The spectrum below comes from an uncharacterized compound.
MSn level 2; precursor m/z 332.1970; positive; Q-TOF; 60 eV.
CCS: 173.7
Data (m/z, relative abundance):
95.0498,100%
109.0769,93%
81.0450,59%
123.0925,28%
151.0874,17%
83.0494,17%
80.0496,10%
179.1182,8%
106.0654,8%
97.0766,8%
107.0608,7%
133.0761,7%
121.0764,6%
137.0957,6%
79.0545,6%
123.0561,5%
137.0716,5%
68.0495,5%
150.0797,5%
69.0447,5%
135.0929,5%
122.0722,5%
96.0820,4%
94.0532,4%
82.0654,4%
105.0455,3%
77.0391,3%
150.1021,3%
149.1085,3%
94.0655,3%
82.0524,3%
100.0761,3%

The [M+H]+ assignment implies a neutral mass of 332.1970 - 1.0073 = 331.1897 Da.
24 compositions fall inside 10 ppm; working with C18H25N3O3 (+0.4 ppm; RDBE 8).
Interpretation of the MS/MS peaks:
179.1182 C10H15N2O+, loss of C8H11NO2
151.0874 C8H11N2O+, loss of C10H15NO2
123.0925 C7H11N2+, loss of C11H15NO3
109.0769 C6H9N2+, loss of C12H17NO3
106.0654 C7H8N+, loss of C11H18N2O3
95.0498 C6H7O+, loss of C12H19N3O2
83.0494 C5H7O+, loss of C13H19N3O2
81.0450 C4H5N2+, loss of C14H21NO3
80.0496 C5H6N+, loss of C13H20N2O3
Candidate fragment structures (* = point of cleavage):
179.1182 *C1CCCOC1c1cnn(CC)c1
109.0769 *C(*)c1cnn(CC)c1
95.0498 *Cc1ccc(C)o1
83.0494 *c1ccc(C)o1
Name: N-[(2R,3S)-2-(1-ethyl-1H-pyrazol-4-yl)oxan-3-yl]-3-(5-methylfuran-2-yl)propanamide; Formula: C18H25N3O3; SMILES: C1CCC(NC(=O)CCc2ccc(C)o2)C(c2cnn(CC)c2)O1
Stereochemical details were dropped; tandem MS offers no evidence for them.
